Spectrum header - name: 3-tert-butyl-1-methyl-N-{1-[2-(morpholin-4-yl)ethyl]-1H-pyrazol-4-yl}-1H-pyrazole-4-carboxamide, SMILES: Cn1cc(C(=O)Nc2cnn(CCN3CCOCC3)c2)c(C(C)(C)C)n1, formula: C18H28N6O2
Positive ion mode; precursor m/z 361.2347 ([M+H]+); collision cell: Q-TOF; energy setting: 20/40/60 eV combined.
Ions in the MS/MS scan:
x = [70.066, 84.081, 114.092, 165.103, 361.236]
rel_int = [58, 52, 999, 38, 930]
CCS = 202.0
